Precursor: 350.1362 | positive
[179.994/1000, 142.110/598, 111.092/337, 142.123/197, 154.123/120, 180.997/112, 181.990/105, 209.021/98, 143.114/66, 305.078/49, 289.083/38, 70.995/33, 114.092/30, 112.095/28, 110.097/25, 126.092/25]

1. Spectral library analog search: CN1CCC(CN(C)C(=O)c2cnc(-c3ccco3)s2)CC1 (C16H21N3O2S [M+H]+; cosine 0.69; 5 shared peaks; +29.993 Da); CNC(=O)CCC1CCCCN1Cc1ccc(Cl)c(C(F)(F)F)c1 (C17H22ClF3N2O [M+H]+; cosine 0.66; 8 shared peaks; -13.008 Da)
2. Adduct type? [M+H]+
3. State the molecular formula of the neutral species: C17H23N3OS2
4. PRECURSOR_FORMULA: C17H24N3OS2+
5. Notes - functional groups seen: alcohol, tertiary amine, piperidine, pyrrolidine, thiophene, thiazole
6. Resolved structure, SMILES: N1(CCO)CCCC2C1CCN2Cc1csc(-c2cccs2)n1
7. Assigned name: 2-(1-{[2-(thiophen-2-yl)-1,3-thiazol-4-yl]methyl}-octahydro-1H-pyrrolo[3,2-b]pyridin-4-yl)ethan-1-ol
8. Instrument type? Bruker timsTOF Pro 2
9. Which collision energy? 40 eV
10. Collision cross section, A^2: 176.8
